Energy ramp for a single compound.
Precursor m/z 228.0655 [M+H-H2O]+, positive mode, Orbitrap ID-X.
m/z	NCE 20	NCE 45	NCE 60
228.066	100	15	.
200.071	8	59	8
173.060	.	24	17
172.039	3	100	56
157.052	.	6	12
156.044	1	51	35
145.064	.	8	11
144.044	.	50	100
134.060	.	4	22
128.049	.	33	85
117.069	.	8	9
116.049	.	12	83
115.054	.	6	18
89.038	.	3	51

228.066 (C13H10NO3+) rules the low-energy spectrum, and 144.044 (C9H6NO+) rules the high-energy one.
{"formula": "C13H11NO4", "smiles": "O=C(O)c1c[nH]cc1-c1ccc2c(c1)OCCO2"}
